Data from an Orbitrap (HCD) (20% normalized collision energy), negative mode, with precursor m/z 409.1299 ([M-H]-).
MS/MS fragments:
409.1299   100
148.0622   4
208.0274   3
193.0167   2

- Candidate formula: C19H19ClN8O
- Give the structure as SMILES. Cc1nc2cncc(N3CCN(Cc4nc5ccc(Cl)cc5c(=O)[nH]4)CC3)n2n1
